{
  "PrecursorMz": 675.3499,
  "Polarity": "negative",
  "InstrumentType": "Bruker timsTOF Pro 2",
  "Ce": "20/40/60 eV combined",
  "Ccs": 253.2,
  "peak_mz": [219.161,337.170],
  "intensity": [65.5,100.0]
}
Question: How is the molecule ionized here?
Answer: [2M-H]-
Question: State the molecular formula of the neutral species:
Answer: C16H26N4O2S
Question: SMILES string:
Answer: C=CCCS(=O)(=O)N1CC(c2nc(C(C)C)n[nH]2)C(C2CC2)C1
